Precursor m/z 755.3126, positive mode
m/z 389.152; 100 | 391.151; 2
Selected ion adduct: [2M+Na]+
Neutral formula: C18H26N2O4S
MS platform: Bruker timsTOF Pro 2
Energy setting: 40 eV
CCS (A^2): 262.0
